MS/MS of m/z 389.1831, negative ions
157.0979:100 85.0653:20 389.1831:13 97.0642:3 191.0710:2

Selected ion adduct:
[M+HCOO]-
Anyone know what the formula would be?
C18H24N4O3
Major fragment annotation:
157.0979 C7H13N2O2-; 85.0653 C5H9O-
Q: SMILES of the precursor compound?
CC(CNC(=O)NCCC1(O)CCC1)c1nc(-c2ccccc2)no1
Instrument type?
Bruker timsTOF Pro 2
Energy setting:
stepped 20/40/60 eV
Collision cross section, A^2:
201.7
